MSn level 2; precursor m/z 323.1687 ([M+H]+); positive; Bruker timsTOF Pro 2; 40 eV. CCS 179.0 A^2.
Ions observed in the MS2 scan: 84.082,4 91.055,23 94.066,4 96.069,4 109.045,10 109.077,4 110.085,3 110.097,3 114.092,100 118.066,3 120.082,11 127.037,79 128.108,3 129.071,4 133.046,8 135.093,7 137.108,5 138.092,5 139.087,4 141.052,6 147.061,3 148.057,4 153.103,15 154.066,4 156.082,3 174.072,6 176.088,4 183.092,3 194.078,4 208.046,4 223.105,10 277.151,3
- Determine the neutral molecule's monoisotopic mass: 322.1605
- What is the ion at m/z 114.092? C6H12NO+
- Lost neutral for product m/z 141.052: C8H14N4O
- State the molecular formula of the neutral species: C16H20F2N4O
- Structural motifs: alcohol; tertiary amine; benzene ring; piperidine
- SMILES: OC1CCN(Cc2cn(CC(F)(F)c3ccccc3)nn2)CC1
- Proposed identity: 1-{[1-(2,2-difluoro-2-phenylethyl)-1H-1,2,3-triazol-4-yl]methyl}piperidin-4-ol
